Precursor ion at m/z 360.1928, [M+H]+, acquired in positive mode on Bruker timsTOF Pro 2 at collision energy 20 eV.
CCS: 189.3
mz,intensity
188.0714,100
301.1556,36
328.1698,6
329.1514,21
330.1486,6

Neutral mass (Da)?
359.1845
State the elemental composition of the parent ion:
C19H26N3O4+
Which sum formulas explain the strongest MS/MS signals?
330.1486 C17H20N3O4+, 329.1514 C18H21N2O4+, 328.1698 C18H22N3O3+, 301.1556 C17H21N2O3+, 188.0714 C11H10NO2+
Which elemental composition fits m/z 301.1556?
C17H21N2O3+
Neutral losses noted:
CH5N (methylamine) to 329.1514, CH4O (methanol) to 328.1698
Determine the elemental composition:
C19H25N3O4
Sum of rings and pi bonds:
9
Groups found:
amide, methoxy, benzene ring, pyrrolidine
Inferred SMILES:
CNC(=O)C1(COC)CCCN1C(=O)c1ccc2c(c1)CCN2C(C)=O
What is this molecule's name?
1-(1-acetyl-2,3-dihydro-1H-indole-5-carbonyl)-2-(methoxymethyl)-N-methylpyrrolidine-2-carboxamide
